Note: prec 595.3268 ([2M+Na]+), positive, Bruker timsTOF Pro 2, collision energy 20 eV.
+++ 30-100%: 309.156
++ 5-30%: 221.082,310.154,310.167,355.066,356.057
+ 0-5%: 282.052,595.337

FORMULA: C17H22N2O2
RDBE: 8
